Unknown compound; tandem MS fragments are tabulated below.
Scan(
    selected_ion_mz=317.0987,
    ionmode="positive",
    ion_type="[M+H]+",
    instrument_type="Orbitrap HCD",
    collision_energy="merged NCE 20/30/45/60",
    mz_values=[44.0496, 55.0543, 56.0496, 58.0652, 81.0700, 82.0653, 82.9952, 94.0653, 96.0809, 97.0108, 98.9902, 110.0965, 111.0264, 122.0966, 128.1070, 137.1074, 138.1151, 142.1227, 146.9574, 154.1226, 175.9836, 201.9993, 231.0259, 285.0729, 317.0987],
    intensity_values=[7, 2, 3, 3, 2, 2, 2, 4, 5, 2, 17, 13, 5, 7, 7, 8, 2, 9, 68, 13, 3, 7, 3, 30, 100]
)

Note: [M+H]+ assumed; M = 317.0987 - 1.0073 = 316.0914 Da.
Candidates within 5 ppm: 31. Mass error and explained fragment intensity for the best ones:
C13H20N2O3S2 -0.4 ppm, 100%
C9H17FN2O9 -1.2 ppm, 80%
C11H20ClF2N2O2P -1.5 ppm, 84%
C12H20Cl2F2N2O -2.1 ppm, 74%
C13H20N2O3S2 explains m/z 82.9952 as C4H3S+, a fragment for which C11H20ClF2N2O2P has no subformula.
The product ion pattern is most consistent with C13H20N2O3S2 (mass error -0.4 ppm, RDBE 5).
Reading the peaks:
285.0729 C12H17N2O2S2+, loss of methanol (CH4O)
201.9993 C7H8NO2S2+, loss of C6H13NO
154.1226 C9H16NO+, loss of C4H5NO2S2
146.9574 C4H3O2S2+, loss of C9H18N2O
142.1227 C8H16NO+, loss of C5H5NO2S2
137.1074 C8H13N2+, loss of C5H8O3S2
122.0966 C8H12N+, loss of C5H9NO3S2
110.0965 C7H12N+, loss of C6H9NO3S2
44.0496 C2H6N+, loss of C11H15NO3S2
Fragments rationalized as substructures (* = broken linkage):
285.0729 *C1CCN(C2CN(S(=O)(=O)c3cccs3)C2)CC1
201.9993 *C1CN(S(=O)(=O)c2cccs2)C1
154.1226 *CC(C*)N1CCC(OC)CC1
146.9574 *S(=O)(=O)c1cccs1
Formula C13H20N2O3S2 - structure COC1CCN(C2CN(S(=O)(=O)c3cccs3)C2)CC1.
